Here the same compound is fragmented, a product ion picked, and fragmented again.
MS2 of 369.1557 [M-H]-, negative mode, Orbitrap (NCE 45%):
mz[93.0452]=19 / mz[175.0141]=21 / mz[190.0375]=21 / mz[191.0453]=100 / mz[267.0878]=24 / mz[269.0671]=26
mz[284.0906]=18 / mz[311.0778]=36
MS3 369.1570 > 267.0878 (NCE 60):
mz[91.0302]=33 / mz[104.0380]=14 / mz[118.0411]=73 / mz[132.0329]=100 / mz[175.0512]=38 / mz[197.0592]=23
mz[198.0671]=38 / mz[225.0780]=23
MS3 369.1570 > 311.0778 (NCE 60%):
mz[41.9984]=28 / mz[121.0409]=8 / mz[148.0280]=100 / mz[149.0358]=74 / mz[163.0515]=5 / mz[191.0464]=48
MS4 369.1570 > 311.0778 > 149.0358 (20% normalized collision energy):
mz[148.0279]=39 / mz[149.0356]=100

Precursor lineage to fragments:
C19H21N4O4- -(C5H10O2)-> C14H11N4O2-
C19H21N4O4- -(C4H10)-> C15H11N4O4- -(C8H6N2O2)-> C7H5N2O2-
Top-ranked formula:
C19H22N4O4
Report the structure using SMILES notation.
COc1ccc(NC(C)=O)cc1NC(=O)c1ccnc(NC(=O)C(C)C)c1
